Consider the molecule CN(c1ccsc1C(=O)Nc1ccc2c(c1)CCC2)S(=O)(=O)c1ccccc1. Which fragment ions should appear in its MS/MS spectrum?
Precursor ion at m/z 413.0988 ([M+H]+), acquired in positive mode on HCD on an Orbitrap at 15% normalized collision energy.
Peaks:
>30%: 280.009
5-30%: 272.098 254.030 413.098
<5%: 140.016
